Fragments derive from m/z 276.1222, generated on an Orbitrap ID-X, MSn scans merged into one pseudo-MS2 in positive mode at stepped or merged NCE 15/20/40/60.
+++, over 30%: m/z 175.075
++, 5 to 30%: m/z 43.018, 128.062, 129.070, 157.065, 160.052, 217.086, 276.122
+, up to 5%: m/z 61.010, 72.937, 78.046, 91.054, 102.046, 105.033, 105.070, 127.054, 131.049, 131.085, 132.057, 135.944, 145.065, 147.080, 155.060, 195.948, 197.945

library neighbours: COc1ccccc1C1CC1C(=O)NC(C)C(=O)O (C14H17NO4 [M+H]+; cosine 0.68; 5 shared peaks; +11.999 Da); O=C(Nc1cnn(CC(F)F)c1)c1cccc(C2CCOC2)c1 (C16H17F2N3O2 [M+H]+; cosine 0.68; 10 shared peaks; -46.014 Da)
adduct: [M+NH4]+
neutral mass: 258.0892
candidate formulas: C10H15ClN4O2 (+0.1 ppm), C13H16F2OS (-2.4 ppm), C15H14O4 (-3.2 ppm), C6H13F3N6S (+3.6 ppm); 13 CHNOPSFCl formulas within 5 ppm
formula: C15H14O4
fragments: 217.086 C13H13O3+; 175.075 C11H11O2+; 157.065 C11H9O+; 147.080 C10H11O+; 145.065 C10H9O+; 129.070 C10H9+; 128.062 C10H8+; 43.018 C2H3O+
name: Acetomenaphthone
smiles: c1ccc2c(OC(C)=O)cc(C)c(OC(C)=O)c2c1
